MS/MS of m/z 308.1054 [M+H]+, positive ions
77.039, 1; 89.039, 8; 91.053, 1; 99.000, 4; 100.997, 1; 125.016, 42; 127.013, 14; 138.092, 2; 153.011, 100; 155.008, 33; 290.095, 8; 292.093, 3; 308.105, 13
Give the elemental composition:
C16H18ClNO3
Q: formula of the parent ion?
C16H19ClNO3+
Top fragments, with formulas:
290.095 C16H17ClNO2+; 153.011 C8H6ClO+; 125.016 C7H6Cl+; 89.039 C7H5+
Anyone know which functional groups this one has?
carboxylic acid, amide, benzene ring, piperidine, aryl chloride
Propose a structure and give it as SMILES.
Cc1cc(Cl)ccc1C(=O)N1CCC2(CC1)CC2C(=O)O
Instrument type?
Bruker timsTOF Pro 2
Which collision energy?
20/40/60 eV combined
Collision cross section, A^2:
172.3
